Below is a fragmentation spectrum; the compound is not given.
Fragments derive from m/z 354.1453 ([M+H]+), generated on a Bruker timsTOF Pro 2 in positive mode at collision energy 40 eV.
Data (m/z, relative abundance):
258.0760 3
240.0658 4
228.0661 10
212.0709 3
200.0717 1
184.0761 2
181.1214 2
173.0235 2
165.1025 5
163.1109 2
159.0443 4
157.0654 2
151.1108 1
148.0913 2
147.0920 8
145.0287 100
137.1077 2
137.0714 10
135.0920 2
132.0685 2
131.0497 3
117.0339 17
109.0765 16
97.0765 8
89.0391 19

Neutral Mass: 353.1376
Precursor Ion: C19H20N3O4+
Fragments: 145.0287 C9H5O2+; 117.0339 C8H5O+; 109.0765 C6H9N2+
Formula: C19H19N3O4
Rdbe: 12
Groups: amide; benzene ring; pyrazole
Smiles: Cc1c(C2OCCC2NC(=O)c2cc3ccccc3c(=O)o2)cnn1C
